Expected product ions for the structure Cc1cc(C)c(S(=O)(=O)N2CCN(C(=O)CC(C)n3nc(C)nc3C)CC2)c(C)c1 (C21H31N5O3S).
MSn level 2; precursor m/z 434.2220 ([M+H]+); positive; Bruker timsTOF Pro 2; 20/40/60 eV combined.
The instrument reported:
434.2232 , 100 C21H32N5O3S+ / 119.0864 , 54 C9H11+ / 166.0984 , 54 C8H12N3O+ / 337.1587 , 45 C17H25N2O3S+ / 69.0338 , 10 C4H5O+ / 91.0548 , 5 / 86.0604 , 5 C4H8NO+ / 183.0479 , 4 C9H11O2S+
CCS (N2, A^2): 194.8
